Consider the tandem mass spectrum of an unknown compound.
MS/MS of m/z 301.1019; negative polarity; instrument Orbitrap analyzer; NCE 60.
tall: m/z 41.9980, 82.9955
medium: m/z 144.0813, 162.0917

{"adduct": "[M-H]-", "formula": "C16H18N2O2S", "smiles": "O=C(NCc1cccs1)NCC1(O)CCc2ccccc21"}
